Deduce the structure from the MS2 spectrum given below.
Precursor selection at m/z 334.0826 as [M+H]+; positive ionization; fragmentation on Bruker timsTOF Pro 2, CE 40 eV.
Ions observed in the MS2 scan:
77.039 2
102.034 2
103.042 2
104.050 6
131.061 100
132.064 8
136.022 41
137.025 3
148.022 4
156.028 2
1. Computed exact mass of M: 333.0747
2. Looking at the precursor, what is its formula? C16H14F2N3OS+
3. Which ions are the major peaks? 136.022 C7H6NS+, 131.061 C8H7N2+
4. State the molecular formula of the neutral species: C16H13F2N3OS
5. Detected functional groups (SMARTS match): amide; aniline nitrogen; nitrile; thioether; benzene ring
6. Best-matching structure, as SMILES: N#Cc1cccc(NCC(=O)Nc2ccccc2SC(F)F)c1
